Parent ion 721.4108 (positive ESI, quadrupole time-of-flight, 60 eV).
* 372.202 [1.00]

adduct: [2M+Na]+
neutral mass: 349.2114
formula: C17H27N5O3
precursor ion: C34H54N10NaO6+
